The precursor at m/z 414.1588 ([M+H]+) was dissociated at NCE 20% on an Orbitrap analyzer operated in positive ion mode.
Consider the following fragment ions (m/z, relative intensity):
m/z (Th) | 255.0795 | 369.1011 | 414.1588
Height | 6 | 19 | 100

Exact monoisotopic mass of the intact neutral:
413.1522
Assign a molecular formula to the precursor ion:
C20H24N5O3S+
Determine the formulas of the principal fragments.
369.1011 C18H17N4O3S+, 255.0795 C11H15N2O3S+
Which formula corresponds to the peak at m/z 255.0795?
C11H15N2O3S+
Which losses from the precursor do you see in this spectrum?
C2H7N (dimethylamine or ethylamine) to 369.1011
Which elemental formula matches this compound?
C20H23N5O3S
Anyone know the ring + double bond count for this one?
12
What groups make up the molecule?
amide, sulfonamide, benzene ring, pyridine, pyrazole
Proposed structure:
Cc1cc(-c2cccnc2)nn1CCNC(=O)c1ccc(S(=O)(=O)N(C)C)cc1
